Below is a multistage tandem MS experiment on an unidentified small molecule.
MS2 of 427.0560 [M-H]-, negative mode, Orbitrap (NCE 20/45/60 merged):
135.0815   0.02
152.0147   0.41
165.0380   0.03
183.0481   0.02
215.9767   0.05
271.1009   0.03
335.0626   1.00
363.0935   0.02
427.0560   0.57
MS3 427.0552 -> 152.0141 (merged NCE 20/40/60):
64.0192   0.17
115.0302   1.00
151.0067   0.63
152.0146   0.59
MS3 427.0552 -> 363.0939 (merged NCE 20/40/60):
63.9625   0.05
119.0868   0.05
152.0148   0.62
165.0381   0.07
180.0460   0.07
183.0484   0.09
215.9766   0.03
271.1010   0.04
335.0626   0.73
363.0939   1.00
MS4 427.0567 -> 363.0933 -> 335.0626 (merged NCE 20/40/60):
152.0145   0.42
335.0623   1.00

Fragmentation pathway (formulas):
C18H20ClN2O4S2- -(O2S)-> C18H20ClN2O2S- -(C2H4)-> C16H16ClN2O2S-
Formula: C18H21ClN2O4S2
In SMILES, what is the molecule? Cc1cc(C)c(S(=O)(=O)Nc2ccc(Cl)c(N3CCCS3(=O)=O)c2)c(C)c1
